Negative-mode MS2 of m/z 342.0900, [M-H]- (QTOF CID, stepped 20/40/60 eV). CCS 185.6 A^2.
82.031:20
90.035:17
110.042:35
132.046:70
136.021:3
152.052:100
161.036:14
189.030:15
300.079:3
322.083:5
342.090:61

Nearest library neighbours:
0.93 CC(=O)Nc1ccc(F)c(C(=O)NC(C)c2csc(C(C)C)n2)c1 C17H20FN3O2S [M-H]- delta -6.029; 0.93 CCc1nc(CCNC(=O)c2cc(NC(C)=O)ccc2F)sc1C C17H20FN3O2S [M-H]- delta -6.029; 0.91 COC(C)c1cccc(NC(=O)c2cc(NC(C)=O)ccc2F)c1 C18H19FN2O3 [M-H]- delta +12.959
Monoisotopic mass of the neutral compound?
343.0968
Possible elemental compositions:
C17H14FN3O4 (+1.3 ppm), C14H15F2N3O5 (-2.0 ppm), C18H15F2N3S (+5.3 ppm), C25H13NO (-7.1 ppm); 81 CHNOPSFCl formulas within 10 ppm
Give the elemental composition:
C17H14FN3O4
Fragment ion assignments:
322.083 C17H12N3O4-, 300.079 C15H11FN3O3-, 189.030 C9H5N2O3-, 161.036 C8H5N2O2-, 152.052 C8H7FNO-, 132.046 C8H6NO-, 110.042 C6H5FN-, 90.035 C6H4N-
What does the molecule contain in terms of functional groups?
amide, benzene ring, aryl fluoride
What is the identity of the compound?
5-acetamido-2-fluoro-N-(3-methyl-2-oxo-2,3-dihydro-1,3-benzoxazol-6-yl)benzamide
What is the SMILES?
CC(=O)Nc1ccc(F)c(C(=O)Nc2ccc3c(c2)oc(=O)n3C)c1
